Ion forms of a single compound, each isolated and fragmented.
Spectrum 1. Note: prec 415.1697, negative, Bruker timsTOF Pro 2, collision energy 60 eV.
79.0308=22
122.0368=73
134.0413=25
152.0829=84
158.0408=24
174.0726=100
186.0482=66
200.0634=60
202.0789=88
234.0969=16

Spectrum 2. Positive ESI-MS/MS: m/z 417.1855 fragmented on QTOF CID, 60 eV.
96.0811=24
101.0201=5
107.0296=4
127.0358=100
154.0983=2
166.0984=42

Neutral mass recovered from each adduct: 416.1770 from 415.1697 as [M-H]-, 416.1782 from 417.1855 as [M+H]+.
FORMULA: C20H22F2N6O2
FRAGMENTS: from the [M+H]+ precursor, 127.0358 C7H5F2+, 107.0296 C7H4F+
SMILES: Cc1cnn(Cc2cc(F)ccc2F)c1NC(=O)Cn1nc2n(c1=O)CCCCC2
